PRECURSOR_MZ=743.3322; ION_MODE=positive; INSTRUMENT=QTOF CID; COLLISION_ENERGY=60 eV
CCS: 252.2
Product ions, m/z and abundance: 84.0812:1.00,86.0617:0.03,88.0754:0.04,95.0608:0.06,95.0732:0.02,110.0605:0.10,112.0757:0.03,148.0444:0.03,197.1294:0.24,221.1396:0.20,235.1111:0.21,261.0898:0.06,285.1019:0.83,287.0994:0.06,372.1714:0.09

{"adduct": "[2M+H]+", "formula": "C15H25N5O4S", "groups": "sulfonamide, urea, piperidine, morpholine, pyrazole", "smiles": "O=C(NCCc1cn[nH]c1)N1CCCC(S(=O)(=O)N2CCOCC2)C1"}
